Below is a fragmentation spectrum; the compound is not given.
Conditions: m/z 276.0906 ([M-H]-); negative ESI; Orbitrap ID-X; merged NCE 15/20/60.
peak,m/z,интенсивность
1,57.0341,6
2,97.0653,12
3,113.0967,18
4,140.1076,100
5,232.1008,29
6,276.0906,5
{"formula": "C11H19NO5S", "smiles": "O=C(CCCCC)N1CCS(=O)(=O)CC1C(=O)O", "name": "4-Hexanoyl-1,1-dioxo-1,4-thiazinane-3-carboxylic acid"}
